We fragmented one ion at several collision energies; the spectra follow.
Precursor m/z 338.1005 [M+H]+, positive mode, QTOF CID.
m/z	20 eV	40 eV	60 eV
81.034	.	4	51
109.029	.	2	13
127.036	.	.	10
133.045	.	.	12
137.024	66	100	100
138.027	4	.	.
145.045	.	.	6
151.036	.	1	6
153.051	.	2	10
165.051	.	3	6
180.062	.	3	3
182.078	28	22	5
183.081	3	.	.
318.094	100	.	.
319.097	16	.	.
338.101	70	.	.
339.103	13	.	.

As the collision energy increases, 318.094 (C17H14F2NO3+) gives way to 137.024 (C7H5O3+) as the dominant ion.
{"fragments": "318.094 C17H14F2NO3+; 182.078 C10H10F2N+; 153.051 C9H7F2+; 137.024 C7H5O3+; 133.045 C9H6F+; 127.036 C7H5F2+; 109.029 C6H5O2+", "formula": "C17H14F3NO3", "name": "4-[3-(3,5-difluorophenyl)-3-fluoropyrrolidine-1-carbonyl]benzene-1,3-diol", "smiles": "O=C(c1ccc(O)cc1O)N1CCC(F)(c2cc(F)cc(F)c2)C1"}
